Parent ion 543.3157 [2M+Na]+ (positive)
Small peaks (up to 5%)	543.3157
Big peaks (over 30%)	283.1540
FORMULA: C14H20N4O
FRAGMENTS: 283.1540 C14H20N4NaO+
INSTRUMENT: Bruker timsTOF Pro 2
COLLISION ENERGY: stepped 20/40/60 eV
CCS: 240.4
